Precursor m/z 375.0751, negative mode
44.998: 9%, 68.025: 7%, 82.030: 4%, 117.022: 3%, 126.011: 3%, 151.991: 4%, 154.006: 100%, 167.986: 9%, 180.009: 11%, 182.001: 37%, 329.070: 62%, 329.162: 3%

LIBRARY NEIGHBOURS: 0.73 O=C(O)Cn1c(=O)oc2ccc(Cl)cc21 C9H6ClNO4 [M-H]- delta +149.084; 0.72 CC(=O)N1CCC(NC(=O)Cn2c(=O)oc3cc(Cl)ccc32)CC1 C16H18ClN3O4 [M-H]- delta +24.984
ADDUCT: [M+HCOO]-
FORMULA: C17H15ClN2O3
FRAGMENTS: 329.070 C17H14ClN2O3-; 182.001 C8H5ClNO2-; 154.006 C7H5ClNO-
SMILES: CC(NC(=O)Cn1c(=O)oc2ccc(Cl)cc21)c1ccccc1
INSTRUMENT: Orbitrap ID-X, MSn scans merged into one pseudo-MS2
COLLISION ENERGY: NCE 15/20/40/60 merged
